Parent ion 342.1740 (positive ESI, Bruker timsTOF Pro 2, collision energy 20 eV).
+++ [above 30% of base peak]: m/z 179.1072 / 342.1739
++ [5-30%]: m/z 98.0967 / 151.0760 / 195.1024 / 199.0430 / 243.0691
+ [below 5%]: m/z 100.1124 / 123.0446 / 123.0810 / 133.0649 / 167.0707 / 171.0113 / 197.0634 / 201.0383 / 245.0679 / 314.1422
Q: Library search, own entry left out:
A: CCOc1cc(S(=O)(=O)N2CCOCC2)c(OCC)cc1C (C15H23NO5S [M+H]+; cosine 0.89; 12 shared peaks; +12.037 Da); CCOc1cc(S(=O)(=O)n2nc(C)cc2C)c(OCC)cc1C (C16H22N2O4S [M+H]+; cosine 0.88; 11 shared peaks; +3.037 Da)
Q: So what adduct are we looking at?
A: [M+H]+
Q: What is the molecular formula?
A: C17H27NO4S
Q: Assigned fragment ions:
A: 314.1422 C15H24NO4S+; 243.0691 C11H15O4S+; 199.0430 C9H11O3S+; 179.1072 C11H15O2+; 151.0760 C9H11O2+; 98.0967 C6H12N+
Q: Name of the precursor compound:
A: 1-(2,5-diethoxy-4-methylbenzenesulfonyl)-4-methylpiperidine
Q: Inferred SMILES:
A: CCOc1cc(S(=O)(=O)N2CCC(C)CC2)c(OCC)cc1C
